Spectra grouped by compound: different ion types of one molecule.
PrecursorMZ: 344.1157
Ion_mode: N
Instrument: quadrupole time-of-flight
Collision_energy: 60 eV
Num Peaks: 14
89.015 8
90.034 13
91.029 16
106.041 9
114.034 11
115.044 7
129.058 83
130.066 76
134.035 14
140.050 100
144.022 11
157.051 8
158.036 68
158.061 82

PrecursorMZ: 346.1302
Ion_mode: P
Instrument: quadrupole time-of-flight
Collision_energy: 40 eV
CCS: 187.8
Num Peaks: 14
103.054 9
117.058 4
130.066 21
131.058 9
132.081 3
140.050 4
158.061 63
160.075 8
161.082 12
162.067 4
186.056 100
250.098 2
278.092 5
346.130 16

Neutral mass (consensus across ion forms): 345.1230 from 344.1157 as [M-H]-; 345.1229 from 346.1302 as [M+H]+
1. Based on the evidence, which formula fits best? C19H15N5O2
2. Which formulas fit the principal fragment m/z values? from the [M-H]- precursor, 158.061 C10H8NO-, 140.050 C10H6N-, 130.066 C9H8N-, 129.058 C9H7N-, 91.029 C5H3N2-
3. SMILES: Cc1nc(-c2ccco2)ccc1C(=O)Nc1ccc(-n2cccn2)nc1
